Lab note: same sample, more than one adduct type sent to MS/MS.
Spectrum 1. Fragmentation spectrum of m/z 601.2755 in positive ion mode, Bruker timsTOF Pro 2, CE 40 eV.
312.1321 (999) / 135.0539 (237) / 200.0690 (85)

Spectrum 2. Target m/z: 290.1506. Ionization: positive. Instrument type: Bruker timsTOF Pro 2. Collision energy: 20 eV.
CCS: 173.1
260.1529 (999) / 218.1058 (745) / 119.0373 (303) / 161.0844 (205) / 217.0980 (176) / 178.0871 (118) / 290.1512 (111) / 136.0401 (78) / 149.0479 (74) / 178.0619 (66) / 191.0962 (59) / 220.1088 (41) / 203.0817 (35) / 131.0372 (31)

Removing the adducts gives 289.1431 from 601.2755 as [2M+Na]+, 289.1433 from 290.1506 as [M+H]+.
Elemental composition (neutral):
C15H19N3O3
What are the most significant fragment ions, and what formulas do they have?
from the [M+H]+ precursor, 220.1088 C11H14N3O2+, 203.0817 C11H11N2O2+, 178.0619 C8H8N3O2+
Proposed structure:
CC(C)Oc1ccc(-c2nonc2NC(=O)C(C)C)cc1
